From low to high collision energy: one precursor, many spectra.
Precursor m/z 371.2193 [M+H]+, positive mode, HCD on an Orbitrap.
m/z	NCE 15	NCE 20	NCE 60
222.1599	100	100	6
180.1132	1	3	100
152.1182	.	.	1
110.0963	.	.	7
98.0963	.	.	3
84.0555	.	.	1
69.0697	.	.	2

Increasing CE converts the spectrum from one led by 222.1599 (C12H20N3O+) to one led by 180.1132 (C9H14N3O+).
Write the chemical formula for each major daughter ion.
222.1599 C12H20N3O+, 180.1132 C9H14N3O+
Composition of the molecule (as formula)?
C19H26N6O2
Structure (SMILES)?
Cc1cn2nc(OCC3CCN(Cc4nc(C(C)C)no4)CC3)ccc2n1
